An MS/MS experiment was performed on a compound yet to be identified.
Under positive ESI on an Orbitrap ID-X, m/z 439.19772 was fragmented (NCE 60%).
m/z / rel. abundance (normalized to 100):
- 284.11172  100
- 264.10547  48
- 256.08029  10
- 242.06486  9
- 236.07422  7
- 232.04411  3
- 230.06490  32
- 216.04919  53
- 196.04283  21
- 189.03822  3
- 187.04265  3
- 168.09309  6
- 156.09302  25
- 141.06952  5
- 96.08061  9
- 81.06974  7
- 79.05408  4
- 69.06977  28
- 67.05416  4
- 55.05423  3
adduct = [M+H]+
formula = C19H22F4N8
smiles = CCc1ncnc(N(C)CC2CCN(c3ccc4nnc(C(F)(F)F)n4n3)CC2)c1F
